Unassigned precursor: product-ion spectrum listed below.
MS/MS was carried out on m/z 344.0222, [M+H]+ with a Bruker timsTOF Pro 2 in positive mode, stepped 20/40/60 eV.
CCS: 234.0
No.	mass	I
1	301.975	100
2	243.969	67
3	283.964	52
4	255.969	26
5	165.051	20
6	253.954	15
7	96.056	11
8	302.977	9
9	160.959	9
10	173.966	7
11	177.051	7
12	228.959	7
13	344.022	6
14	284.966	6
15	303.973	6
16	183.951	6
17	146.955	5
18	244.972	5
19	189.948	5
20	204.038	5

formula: C10H13BrF3N3O2
smiles: CC(C)OCC(=O)Nc1nn(CC(F)(F)F)cc1Br
